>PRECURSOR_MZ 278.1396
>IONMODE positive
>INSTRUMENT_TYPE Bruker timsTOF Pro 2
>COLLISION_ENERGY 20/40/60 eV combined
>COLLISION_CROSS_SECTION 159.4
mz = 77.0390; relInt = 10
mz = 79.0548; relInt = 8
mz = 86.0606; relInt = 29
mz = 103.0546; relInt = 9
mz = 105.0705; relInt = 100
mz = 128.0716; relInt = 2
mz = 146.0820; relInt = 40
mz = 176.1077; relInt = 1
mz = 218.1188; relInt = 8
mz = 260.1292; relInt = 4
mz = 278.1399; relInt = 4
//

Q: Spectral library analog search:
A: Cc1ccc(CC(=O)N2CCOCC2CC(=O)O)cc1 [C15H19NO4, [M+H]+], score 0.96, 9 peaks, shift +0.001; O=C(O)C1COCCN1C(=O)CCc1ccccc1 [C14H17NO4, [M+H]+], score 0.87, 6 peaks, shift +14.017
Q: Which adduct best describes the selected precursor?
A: [M+H]+
Q: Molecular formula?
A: C15H19NO4
Q: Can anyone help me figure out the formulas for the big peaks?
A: 260.1292 C15H18NO3+, 218.1188 C13H16NO2+, 146.0820 C6H12NO3+, 105.0705 C8H9+, 103.0546 C8H7+, 86.0606 C4H8NO+, 79.0548 C6H7+, 77.0390 C6H5+
Q: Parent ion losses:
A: H2O (water) to 260.1292, C2H4O2 (acetic acid) to 218.1188
Q: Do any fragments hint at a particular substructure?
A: 77.0390 = phenyl
Q: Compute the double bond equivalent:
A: 7
Q: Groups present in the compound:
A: carboxylic acid, amide, benzene ring, morpholine
Q: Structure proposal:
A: CC(C(=O)N1CCOCC1CC(=O)O)c1ccccc1
